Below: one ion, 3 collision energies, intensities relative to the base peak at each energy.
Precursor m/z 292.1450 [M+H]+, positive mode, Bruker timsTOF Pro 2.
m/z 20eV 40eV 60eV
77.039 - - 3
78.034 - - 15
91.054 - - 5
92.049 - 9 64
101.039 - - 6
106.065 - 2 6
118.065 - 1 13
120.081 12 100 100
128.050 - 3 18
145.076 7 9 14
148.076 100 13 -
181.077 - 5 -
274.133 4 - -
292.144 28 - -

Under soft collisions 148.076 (C9H10NO+) leads; under hard collisions 120.081 (C8H10N+) leads.
{"fragments": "148.076 C9H10NO+, 145.076 C9H9N2+, 128.050 C9H6N+, 120.081 C8H10N+, 118.065 C8H8N+, 92.049 C6H6N+, 78.034 C5H4N+", "formula": "C18H17N3O", "smiles": "O=C(CCCc1ccccn1)Nc1cnc2ccccc2c1", "name": "4-(pyridin-2-yl)-N-(quinolin-3-yl)butanamide"}
